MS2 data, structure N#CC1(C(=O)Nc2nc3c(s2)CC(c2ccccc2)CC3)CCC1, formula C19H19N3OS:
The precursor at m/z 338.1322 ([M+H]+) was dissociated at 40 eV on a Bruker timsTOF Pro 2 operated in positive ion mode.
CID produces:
126.027 5
153.013 10
206.039 7
230.088 3
231.096 4
232.054 5
232.081 4
243.096 6
256.091 11
257.075 100
292.091 20
310.101 86
338.133 4
Collision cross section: 189.4
